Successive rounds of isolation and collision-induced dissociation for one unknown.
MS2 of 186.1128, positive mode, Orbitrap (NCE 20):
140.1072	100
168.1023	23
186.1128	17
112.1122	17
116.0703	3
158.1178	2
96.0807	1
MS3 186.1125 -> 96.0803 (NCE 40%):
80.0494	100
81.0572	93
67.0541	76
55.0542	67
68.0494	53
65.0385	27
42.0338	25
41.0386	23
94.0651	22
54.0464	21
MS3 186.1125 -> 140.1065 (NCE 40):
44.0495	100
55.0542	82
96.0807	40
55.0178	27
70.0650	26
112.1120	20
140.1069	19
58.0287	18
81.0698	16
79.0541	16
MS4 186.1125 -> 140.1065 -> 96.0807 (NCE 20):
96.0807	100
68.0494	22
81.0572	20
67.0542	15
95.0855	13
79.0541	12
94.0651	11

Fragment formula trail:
C9H16NO3+ -(C3H6O3)-> C6H10N+
C9H16NO3+ -(CH2O2)-> C8H14NO+ -(C2H4O)-> C6H10N+
ADDUCT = [M+H]+
FORMULA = C9H15NO3
NAME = 2-(2-oxoazocan-1-yl)acetic acid
SMILES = O=C(O)CN1CCCCCCC1=O
